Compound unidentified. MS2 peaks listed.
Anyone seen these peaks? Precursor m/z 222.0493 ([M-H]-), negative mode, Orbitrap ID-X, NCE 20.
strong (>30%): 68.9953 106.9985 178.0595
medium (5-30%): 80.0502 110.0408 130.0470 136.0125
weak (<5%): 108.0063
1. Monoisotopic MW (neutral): 223.0569
2. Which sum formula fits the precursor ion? C7H7F3N3O2-
3. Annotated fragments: 178.0595 C6H7F3N3-; 136.0125 C3HF3N3-; 68.9953 CF3-
4. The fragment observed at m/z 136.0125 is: C3HF3N3-
5. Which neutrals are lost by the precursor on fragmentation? CO2 (carbon dioxide) to 178.0595
6. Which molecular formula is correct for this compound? C7H8F3N3O2
7. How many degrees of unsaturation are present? 4
8. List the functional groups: carboxylic acid; trifluoromethyl
9. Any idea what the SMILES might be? CC(C)n1nnc(C(=O)O)c1C(F)(F)F
